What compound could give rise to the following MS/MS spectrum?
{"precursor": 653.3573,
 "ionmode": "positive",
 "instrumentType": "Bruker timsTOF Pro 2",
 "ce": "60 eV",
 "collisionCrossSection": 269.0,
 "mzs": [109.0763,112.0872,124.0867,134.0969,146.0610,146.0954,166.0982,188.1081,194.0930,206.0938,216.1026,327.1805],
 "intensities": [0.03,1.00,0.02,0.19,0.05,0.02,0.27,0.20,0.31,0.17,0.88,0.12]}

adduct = [2M+H]+
formula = C18H22N4O2
smiles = Cc1cccc(N2CC(C(=O)Nc3[nH]nc(C)c3C)CC2=O)c1C
